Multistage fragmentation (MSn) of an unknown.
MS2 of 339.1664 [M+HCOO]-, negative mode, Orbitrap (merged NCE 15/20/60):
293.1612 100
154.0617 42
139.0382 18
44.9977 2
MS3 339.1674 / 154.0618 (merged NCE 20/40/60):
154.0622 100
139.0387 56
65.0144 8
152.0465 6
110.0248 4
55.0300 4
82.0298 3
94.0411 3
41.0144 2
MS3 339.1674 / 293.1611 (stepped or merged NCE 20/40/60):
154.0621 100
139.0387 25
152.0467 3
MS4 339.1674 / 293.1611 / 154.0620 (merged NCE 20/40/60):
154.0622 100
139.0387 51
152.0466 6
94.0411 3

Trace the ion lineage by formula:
C15H23N4O5-, minus C9H15NO3 gives C6H8N3O2-
C15H23N4O5-, minus CH2O2 gives C14H21N4O3-, minus C8H13NO gives C6H8N3O2-
Formula: C14H22N4O3
Smiles: C(=O)(OC)c1cc(NC(=O)NCC2(C(C)C)CC2)n(C)n1
